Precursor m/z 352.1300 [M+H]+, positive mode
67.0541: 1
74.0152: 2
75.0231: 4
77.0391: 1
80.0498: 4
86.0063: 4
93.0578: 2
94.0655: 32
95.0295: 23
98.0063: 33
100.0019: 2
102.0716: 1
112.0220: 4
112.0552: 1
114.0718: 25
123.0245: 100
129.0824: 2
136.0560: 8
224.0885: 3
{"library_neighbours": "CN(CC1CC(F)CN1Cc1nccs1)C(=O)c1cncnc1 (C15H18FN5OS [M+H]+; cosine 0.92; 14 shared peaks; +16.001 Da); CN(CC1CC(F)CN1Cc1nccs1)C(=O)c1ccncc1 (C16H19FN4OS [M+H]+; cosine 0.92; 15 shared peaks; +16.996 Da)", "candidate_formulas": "C17H19F2N3OS (+2.9 ppm), C19H20ClF2NO (+7.3 ppm), C9H18ClF4N7O (+8.5 ppm), C12H22N3O7P (+9.1 ppm), C11H24F3N3O2S2 (-9.9 ppm); 78 CHNOPSFCl formulas within 10 ppm", "formula": "C17H19F2N3OS", "precursor_ion": "C17H20F2N3OS+", "fragments": "123.0245 C7H4FO+, 98.0063 C4H4NS+, 94.0655 C6H8N+", "smiles": "CN(CC1CC(F)CN1Cc1nccs1)C(=O)c1ccccc1F", "instrument": "Bruker timsTOF Pro 2", "collision_energy": "60 eV", "ccs": "174.6"}
